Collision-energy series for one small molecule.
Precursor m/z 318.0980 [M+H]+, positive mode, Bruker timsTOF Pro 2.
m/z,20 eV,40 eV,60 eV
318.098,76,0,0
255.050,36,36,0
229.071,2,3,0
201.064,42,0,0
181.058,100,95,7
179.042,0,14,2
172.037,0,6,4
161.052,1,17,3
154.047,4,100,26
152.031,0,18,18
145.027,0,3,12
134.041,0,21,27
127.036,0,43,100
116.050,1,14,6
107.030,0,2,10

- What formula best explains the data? C12H11F4N5O
- Proposed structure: O=C(NCCF)Nc1cn(-c2ccccc2C(F)(F)F)nn1
